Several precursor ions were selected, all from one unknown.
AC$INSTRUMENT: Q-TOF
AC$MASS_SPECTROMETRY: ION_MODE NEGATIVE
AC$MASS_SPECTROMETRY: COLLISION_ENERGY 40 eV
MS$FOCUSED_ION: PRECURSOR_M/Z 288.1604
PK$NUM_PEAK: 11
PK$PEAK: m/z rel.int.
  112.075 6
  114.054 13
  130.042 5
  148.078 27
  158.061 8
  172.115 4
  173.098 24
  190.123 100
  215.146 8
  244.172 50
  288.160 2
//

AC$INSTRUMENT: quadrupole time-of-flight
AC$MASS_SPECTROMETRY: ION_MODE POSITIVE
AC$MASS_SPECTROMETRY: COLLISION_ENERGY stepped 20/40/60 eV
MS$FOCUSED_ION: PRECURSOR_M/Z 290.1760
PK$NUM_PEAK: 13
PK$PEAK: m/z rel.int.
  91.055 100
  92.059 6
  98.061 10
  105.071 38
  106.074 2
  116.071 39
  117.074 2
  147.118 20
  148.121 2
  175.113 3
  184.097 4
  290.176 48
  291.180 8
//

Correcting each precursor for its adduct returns 289.1677 from 288.1604 as [M-H]-, 289.1687 from 290.1760 as [M+H]+.
Provide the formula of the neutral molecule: C17H23NO3
Fragment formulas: from the [M+H]+ precursor, 147.118 C11H15+, 116.071 C5H10NO2+, 105.071 C8H9+, 98.061 C5H8NO+, 91.055 C7H7+
Which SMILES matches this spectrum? CC(C)C(Cc1ccccc1)C(=O)N1CCC(C(=O)O)C1
